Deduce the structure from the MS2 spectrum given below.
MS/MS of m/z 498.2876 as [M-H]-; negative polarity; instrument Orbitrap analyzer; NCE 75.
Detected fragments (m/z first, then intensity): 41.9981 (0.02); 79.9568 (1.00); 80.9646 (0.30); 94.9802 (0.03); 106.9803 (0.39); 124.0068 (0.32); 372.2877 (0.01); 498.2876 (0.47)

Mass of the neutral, [M-H]- basis: 498.2876 + 1.0073 = 499.2949 Da
Even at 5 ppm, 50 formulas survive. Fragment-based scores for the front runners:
C19H42FN7O5S -0.7 ppm, 100%
C22H41N7O4S +1.6 ppm, 100%
C26H45NO6S -3.8 ppm, 100%
C22H41N7O4S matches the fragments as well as C26H45NO6S; still, the formula is C26H45NO6S (-3.8 ppm, RDBE 5).
Assigned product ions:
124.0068 C2H6NO3S-, loss of C24H38O3; taurine
106.9803 C2H3O3S-, loss of C24H41NO3
80.9646 HO3S-, loss of C26H43NO3
79.9568 O3S-, loss of C26H44NO3; SO3 radical anion
Natural-product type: Terpenoids / Steroids / Cholane steroids
Formula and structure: C26H45NO6S; CC(CCC(=O)NCCS(=O)(=O)O)C1CCC2C3C(O)CC4CC(O)CCC4(C)C3CCC12C
